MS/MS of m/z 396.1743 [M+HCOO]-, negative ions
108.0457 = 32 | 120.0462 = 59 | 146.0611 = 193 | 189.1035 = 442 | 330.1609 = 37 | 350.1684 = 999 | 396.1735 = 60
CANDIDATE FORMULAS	C18H23F2N3O2 (+0.8 ppm), C15H24F3N3O3 (-2.5 ppm), C24H21N3 (+7.3 ppm); 41 CHNOPSFCl formulas within 10 ppm
FORMULA	C18H23F2N3O2
FRAGMENTS	350.1684 C18H22F2N3O2-, 330.1609 C18H21FN3O2-, 189.1035 C11H13N2O-, 146.0611 C9H8NO-, 108.0457 C6H6NO-
NEUTRAL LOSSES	CH2O2 (formic acid from the adduct) to 350.1684
RDBE	8
SMILES	O=C(NC1CCC(F)(F)CC1)N1CC2CC(C1)c1cccc(=O)n1C2
INSTRUMENT	Bruker timsTOF Pro 2
COLLISION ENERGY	stepped 20/40/60 eV
CCS	187.0
